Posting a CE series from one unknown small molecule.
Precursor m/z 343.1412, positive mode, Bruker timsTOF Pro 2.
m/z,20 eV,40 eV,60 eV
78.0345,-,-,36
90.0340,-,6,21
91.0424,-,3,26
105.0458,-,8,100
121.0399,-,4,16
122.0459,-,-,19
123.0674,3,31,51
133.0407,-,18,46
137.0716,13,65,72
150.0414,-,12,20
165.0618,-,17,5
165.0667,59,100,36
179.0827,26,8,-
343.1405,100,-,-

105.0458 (C6H5N2+) becomes the base peak at high energy, while 343.1405 (C17H19N4O4+) holds that role at low energy.
adduct: [M+H]+
formula: C17H18N4O4
smiles: COc1cc(CNc2nc(-c3ccc(OC)c(OC)c3)no2)ccn1
